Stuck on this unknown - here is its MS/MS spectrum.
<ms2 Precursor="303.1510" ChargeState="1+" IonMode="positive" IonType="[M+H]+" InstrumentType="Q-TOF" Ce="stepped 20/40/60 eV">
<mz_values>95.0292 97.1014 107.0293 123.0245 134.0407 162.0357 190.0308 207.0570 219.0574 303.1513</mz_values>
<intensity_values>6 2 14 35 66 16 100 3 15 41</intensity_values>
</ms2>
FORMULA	C17H19FN2O2
SMILES	CC1CN(C(=O)c2ncoc2-c2ccccc2F)C(C)C1C
